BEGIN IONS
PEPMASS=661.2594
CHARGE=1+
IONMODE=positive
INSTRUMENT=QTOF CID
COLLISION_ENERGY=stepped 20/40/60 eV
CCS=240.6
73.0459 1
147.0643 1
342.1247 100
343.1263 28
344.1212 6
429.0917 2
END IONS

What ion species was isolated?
[2M+Na]+
Which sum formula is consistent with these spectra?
C16H21N3O2S
Fragment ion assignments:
342.1247 C16H21N3NaO2S+
double_bond_equivalents:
8
